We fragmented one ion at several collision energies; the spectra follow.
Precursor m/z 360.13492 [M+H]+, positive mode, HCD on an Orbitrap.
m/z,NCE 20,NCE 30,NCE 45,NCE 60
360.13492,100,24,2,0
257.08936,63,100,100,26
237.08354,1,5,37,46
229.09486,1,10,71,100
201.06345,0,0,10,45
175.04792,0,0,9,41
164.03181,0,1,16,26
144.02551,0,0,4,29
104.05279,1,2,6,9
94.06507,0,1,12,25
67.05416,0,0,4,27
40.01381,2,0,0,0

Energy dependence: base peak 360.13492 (C16H21F3N3OS+) at low CE -> 229.09486 (C11H12F3N2+) at high CE.
fragments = 257.08936 C12H12F3N2O+, 237.08354 C12H11F2N2O+, 229.09486 C11H12F3N2+, 201.06345 C9H8F3N2+, 175.04792 C7H6F3N2+, 94.06507 C6H8N+, 67.05416 C5H7+
formula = C16H20F3N3OS
smiles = O=C(C1CCCN(c2ncccc2C(F)(F)F)C1)N1CCSCC1
